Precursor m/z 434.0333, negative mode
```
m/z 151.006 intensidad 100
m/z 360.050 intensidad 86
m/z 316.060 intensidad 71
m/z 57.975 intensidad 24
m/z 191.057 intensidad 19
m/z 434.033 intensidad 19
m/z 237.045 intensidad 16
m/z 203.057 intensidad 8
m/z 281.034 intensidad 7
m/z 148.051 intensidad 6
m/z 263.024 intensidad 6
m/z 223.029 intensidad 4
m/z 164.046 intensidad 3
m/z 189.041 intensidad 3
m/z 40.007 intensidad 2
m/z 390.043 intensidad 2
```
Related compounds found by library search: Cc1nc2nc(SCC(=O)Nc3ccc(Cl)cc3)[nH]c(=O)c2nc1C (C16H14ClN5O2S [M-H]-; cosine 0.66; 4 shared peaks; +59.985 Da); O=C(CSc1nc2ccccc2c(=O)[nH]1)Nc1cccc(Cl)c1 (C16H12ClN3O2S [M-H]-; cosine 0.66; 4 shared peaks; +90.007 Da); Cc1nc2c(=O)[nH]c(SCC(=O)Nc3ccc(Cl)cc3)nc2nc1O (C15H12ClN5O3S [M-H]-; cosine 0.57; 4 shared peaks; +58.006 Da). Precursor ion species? [M-H]-. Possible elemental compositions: C17H14ClN5O5S (+0.4 ppm), C20H11Cl2N7O (+0.8 ppm), C10H11ClF5N9OS (-2.3 ppm); 160 CHNOPSFCl formulas within 5 ppm. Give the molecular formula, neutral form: C17H14ClN5O5S. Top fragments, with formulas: 281.034 C10H9N4O4S-, 263.024 C10H7N4O3S-, 237.045 C9H9N4O2S-, 223.029 C8H7N4O2S-, 203.057 C9H7N4O2-, 191.057 C8H7N4O2-, 57.975 CNS-. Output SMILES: O=C(O)CCc1nc2c(=O)[nH]c(SCC(=O)Nc3cccc(Cl)c3)nc2[nH]c1=O. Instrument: Orbitrap ID-X. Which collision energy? merged NCE 20/30/60.
